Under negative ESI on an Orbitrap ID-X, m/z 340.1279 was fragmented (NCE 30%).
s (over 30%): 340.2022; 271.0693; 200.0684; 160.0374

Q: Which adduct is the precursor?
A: [M-H]-
Q: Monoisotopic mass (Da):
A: 341.1351
Q: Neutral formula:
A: C16H18F3N3O2
Q: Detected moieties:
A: amide; lactam; aniline nitrogen; benzene ring; piperazine; trifluoromethyl
Q: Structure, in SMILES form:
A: O=C1CCC(C(=O)N2CCN(c3ccc(C(F)(F)F)cc3)CC2)N1
